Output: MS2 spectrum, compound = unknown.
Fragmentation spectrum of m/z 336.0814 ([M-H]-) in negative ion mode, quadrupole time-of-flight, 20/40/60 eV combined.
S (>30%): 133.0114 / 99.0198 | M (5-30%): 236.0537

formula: C18H15N3O2S
smiles: NC(=O)CNC(=O)c1sc(-c2ccccc2)nc1-c1ccccc1
